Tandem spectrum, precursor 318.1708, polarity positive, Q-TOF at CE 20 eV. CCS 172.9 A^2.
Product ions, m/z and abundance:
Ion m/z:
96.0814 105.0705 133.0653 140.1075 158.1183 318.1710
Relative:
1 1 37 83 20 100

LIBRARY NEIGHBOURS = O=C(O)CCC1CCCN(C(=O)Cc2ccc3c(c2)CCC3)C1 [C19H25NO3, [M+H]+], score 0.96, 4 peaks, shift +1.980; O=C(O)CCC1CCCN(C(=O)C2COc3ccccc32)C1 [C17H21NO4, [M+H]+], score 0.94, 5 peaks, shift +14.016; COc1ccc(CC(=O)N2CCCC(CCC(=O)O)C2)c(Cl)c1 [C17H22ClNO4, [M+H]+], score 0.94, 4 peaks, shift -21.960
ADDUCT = [M+H]+
FORMULA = C18H23NO4
PRECURSOR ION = C18H24NO4+
GROUPS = carboxylic acid; amide; benzene ring; piperidine
SMILES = O=C(O)CCC1CCCN(C(=O)C2CCOc3ccccc32)C1
